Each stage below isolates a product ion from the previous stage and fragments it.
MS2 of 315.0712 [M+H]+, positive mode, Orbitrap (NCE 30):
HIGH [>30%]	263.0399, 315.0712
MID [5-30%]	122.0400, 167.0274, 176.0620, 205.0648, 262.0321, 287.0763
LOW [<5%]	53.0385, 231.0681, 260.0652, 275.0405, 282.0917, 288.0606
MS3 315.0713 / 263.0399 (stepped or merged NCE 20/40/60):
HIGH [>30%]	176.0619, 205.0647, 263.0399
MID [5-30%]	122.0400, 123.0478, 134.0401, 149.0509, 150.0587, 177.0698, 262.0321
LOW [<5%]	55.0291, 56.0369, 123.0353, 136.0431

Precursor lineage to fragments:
C15H12FN4OS+, minus C4H4 gives C11H8FN4OS+
1. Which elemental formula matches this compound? C15H11FN4OS
2. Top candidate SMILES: CC#CCSc1nnc2c(=O)n(-c3ccc(F)cc3)ccn12
